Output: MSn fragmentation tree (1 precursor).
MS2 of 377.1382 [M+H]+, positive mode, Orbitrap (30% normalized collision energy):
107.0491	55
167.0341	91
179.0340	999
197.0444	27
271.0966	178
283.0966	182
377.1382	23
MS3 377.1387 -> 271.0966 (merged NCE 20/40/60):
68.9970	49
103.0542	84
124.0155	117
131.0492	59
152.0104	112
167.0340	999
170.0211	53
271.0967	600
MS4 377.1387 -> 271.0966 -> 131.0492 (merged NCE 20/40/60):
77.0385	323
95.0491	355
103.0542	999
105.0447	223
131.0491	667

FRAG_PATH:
C23H21O5+ -(C7H6O)-> C16H15O4+ -(C7H8O3)-> C9H7O+
{"formula": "C23H20O5", "smiles": "COc1cc(O)c(Cc2ccccc2O)c(O)c1C(=O)C=Cc1ccccc1"}
